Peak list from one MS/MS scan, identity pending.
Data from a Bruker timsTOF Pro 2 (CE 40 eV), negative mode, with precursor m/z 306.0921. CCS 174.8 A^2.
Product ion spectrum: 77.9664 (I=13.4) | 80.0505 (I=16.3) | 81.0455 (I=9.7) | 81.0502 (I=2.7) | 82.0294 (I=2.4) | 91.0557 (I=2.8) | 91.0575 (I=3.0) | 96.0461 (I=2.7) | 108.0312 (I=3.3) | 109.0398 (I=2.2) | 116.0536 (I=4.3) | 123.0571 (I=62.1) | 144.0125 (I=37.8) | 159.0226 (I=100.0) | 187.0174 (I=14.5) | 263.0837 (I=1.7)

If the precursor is [M-H]-, then M = 306.0921 + 1.0073 = 307.0994 Da.
Entry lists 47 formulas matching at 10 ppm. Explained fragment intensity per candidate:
C14H17N3O3S +1.0 ppm, 100%
C11H18FN3O4S -2.7 ppm, 100%
C9H18ClN7OS +3.8 ppm, 95%
Coverage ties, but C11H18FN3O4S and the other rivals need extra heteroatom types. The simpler C14H17N3O3S is right (+1.0 ppm; RDBE 8).
With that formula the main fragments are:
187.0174 C6H7N2O3S-, loss of C8H9N
159.0226 C5H7N2O2S-, loss of C9H9NO
144.0125 C5H6NO2S-, loss of C9H10N2O
123.0571 C6H7N2O-, loss of C8H9NO2S
108.0312 C5H4N2O-, loss of C9H12NO2S
81.0455 C4H5N2-, loss of C10H11NO3S
80.0505 C5H6N-, loss of C9H10N2O3S
77.9664 NO2S-, loss of C14H16N2O
The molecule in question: 1-methyl-4-{[(4-methylphenyl)methyl]sulfamoyl}-1H-pyrrole-2-carboxamide (C14H17N3O3S), SMILES Cc1ccc(CNS(=O)(=O)c2cc(C(N)=O)n(C)c2)cc1.
